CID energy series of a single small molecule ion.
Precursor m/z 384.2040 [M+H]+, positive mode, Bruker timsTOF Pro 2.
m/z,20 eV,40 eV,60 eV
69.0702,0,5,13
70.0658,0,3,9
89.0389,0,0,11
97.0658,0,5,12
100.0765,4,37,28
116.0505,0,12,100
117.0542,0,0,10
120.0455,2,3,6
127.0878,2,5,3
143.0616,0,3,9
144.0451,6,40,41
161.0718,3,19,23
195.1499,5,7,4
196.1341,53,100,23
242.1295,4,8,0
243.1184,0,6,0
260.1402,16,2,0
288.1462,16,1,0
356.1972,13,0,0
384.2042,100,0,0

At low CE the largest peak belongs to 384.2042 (C20H26N5O3+); by high CE, 116.0505 (C8H6N+) is largest.
{"fragments": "288.1462 C14H18N5O2+; 196.1341 C11H18NO2+; 161.0718 C9H9N2O+; 144.0451 C9H6NO+; 116.0505 C8H6N+; 100.0765 C5H10NO+; 97.0658 C6H9O+; 89.0389 C7H5+", "formula": "C20H25N5O3", "smiles": "C=C(C)CCC(=O)N1CCOCC1CNC(=O)c1ccccc1-n1ccnn1"}
